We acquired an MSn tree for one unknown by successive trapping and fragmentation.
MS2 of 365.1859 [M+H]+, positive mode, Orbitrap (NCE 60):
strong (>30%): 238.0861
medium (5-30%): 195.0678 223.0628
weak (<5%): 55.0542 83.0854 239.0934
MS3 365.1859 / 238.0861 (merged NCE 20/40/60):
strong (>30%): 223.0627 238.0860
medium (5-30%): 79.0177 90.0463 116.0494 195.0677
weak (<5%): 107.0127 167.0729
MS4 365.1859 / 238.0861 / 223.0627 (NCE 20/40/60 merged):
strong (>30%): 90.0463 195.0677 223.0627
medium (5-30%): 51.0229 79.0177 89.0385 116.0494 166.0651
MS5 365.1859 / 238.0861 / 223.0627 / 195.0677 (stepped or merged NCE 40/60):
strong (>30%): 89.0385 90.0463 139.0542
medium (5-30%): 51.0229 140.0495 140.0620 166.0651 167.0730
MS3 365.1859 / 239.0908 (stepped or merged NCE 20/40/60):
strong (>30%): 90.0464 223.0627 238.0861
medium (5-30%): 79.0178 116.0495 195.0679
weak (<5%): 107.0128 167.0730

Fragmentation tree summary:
C22H25N2O3+, minus C7H13NO gives C15H12NO2+, minus CH3 gives C14H9NO2+, minus CO gives C13H9NO+
{"formula": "C22H24N2O3", "smiles": "COc1ccc2oc(-c3ccc(CNC(=O)C4CCCCC4)cc3)nc2c1", "name": "N-[4-(5-methoxy-1,3-benzoxazol-2-yl)benzyl]cyclohexanecarboxamide"}
